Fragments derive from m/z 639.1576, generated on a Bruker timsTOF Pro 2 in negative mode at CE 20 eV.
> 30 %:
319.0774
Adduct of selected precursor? [2M-H]-
Calculate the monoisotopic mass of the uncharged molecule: 320.0831
Elemental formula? C15H16N2O4S
